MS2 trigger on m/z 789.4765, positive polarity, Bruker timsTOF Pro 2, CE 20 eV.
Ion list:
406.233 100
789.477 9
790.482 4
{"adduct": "[2M+Na]+", "formula": "C20H29N7O", "fragments": "406.233 C20H29N7NaO+", "rdbe": "10"}
